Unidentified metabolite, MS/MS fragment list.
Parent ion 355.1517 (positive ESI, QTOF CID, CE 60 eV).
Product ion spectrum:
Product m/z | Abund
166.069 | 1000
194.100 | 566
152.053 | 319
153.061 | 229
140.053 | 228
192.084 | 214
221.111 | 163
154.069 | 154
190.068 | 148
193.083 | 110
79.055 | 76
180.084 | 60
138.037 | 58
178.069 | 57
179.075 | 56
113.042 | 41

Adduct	[M+H]+
Fragments	221.111 C12H17N2S+; 194.100 C11H16NS+; 192.084 C11H14NS+; 166.069 C9H12NS+; 154.069 C8H12NS+; 153.061 C8H11NS+; 152.053 C8H10NS+; 140.053 C7H10NS+
Formula	C17H26N2O2S2
Rdbe	6
Groups	sulfonamide; piperidine; thiazole
Smiles	O=S(=O)(CC1CCC1)N1CCCC(c2nc3c(s2)CCCC3)C1
